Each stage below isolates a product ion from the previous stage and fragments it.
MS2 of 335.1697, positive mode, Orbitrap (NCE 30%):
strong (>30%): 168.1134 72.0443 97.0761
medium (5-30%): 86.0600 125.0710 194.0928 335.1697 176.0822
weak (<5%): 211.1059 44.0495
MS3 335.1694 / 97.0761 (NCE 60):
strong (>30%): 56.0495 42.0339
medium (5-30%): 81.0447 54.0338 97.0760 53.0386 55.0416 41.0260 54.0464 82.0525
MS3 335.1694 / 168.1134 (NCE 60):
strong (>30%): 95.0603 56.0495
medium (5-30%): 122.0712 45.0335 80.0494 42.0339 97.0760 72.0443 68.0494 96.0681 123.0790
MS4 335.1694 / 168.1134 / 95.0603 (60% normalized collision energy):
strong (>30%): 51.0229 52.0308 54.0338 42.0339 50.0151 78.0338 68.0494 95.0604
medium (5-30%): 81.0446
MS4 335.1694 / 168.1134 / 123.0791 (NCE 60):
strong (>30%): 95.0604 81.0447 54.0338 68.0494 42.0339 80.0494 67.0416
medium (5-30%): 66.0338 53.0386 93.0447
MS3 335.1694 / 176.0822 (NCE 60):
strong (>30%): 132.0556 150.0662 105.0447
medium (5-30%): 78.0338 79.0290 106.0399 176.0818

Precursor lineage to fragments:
C14H22F3N4O2+, minus C9H13F3N2O2 gives C5H9N2+
C14H22F3N4O2+, minus C6H8F3NO gives C8H14N3O+, minus C3H7NO gives C5H7N2+
C14H22F3N4O2+, minus C6H8F3NO gives C8H14N3O+, minus C2H5O gives C6H9N3+
C14H22F3N4O2+, minus C5H12F3NO gives C9H10N3O+
Which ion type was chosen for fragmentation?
[M+H]+
State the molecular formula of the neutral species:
C14H21F3N4O2
Q: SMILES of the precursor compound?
CC(C)C(NC(=O)N1CCOC(c2ccnn2C)C1)C(F)(F)F
